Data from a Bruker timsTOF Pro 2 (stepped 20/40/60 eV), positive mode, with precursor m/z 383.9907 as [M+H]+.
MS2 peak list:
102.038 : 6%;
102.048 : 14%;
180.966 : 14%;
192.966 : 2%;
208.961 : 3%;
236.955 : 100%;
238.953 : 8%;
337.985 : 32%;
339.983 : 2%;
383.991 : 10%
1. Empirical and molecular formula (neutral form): C15H14BrNO4S
2. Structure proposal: Cc1c(C(=O)NC2(C(=O)O)CCSC2)oc2ccc(Br)cc12
